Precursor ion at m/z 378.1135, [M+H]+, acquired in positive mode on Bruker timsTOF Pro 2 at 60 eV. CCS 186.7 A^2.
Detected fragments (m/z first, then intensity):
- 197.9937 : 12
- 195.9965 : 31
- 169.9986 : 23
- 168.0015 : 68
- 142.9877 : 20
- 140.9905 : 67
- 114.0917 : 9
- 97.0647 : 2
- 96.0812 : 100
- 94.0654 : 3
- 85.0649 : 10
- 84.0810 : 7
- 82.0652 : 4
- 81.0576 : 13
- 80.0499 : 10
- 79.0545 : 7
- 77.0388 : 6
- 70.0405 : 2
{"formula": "C17H17ClFN5O2", "name": "1-(3-chloro-5-fluoro-1H-indole-2-carbonyl)-3-[(1H-1,2,3-triazol-1-yl)methyl]piperidin-3-ol", "smiles": "O=C(c1[nH]c2ccc(F)cc2c1Cl)N1CCCC(O)(Cn2ccnn2)C1"}
